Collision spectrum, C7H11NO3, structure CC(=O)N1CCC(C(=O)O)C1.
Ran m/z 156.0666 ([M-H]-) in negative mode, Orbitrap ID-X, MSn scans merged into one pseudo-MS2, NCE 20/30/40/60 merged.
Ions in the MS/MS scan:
STRONG:
41.9981 / 58.0293 / 112.0764 / 114.0557 / 156.0662
